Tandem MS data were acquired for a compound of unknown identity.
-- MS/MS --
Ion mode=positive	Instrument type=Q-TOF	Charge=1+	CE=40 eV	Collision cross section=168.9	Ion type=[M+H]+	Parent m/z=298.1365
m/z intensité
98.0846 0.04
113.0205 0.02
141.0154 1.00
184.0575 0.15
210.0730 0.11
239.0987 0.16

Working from [M+H]+: M = 298.1365 - 1.0073 = 297.1292 Da.
Elemental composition C14H17F2N3O2 (+1.1 ppm, RDBE 7), picked from 23 formulas within 10 ppm.
Annotated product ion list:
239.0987 C12H13F2N2O+, loss of C2H5NO
210.0730 C11H10F2NO+, loss of C3H8N2O
184.0575 C9H8F2NO+, loss of C5H10N2O
141.0154 C7H3F2O+, loss of C7H15N3O
98.0846 C5H10N2+, loss of C9H8F2NO2
Answer: 3-[4-(2,4-difluorobenzoyl)piperazin-1-yl]propanamide; C14H17F2N3O2; NC(=O)CCN1CCN(C(=O)c2ccc(F)cc2F)CC1
